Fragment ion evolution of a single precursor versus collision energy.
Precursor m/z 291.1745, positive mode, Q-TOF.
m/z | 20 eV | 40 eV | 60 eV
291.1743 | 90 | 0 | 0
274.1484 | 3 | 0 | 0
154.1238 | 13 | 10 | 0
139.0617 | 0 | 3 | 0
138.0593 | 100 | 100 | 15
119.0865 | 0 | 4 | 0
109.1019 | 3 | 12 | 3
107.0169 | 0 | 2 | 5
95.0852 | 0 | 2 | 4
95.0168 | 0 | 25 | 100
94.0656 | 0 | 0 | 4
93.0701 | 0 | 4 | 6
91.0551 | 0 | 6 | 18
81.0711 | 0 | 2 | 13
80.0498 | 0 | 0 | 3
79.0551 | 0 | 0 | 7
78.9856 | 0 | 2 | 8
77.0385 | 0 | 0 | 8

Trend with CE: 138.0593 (C4H12NO2S+) dominant early, 95.0168 (C2H7O2S+) dominant late.
Adduct: [M+H]+
Fragments: 154.1238 C9H16NO+; 138.0593 C4H12NO2S+; 109.1019 C8H13+; 95.0168 C2H7O2S+; 91.0551 C7H7+; 81.0711 C6H9+
Formula: C13H26N2O3S
Smiles: CN(CCS(C)(=O)=O)C(=O)C1CCCCCCC1N
